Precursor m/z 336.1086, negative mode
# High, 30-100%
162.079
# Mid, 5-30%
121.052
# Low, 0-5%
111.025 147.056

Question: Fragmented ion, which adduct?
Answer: [M-H]-
Question: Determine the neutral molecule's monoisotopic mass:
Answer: 337.1150
Question: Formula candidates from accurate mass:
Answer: C10H20FN7OS2 (+1.2 ppm), C9H22ClF2N5O2S (+2.4 ppm), C15H14F3N5O (+2.5 ppm), C17H20FNO3S (+3.2 ppm), C18H13F2N5 (+5.9 ppm); 58 CHNOPSFCl formulas within 10 ppm
Question: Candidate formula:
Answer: C15H14F3N5O
Question: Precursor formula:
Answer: C15H13F3N5O-
Question: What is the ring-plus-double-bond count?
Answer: 10
Question: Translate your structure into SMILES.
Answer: Cc1nc(NCc2c(F)cccc2OC(F)F)c2cnn(C)c2n1
Question: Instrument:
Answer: Bruker timsTOF Pro 2
Question: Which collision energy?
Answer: 40 eV
Question: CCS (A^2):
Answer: 174.1
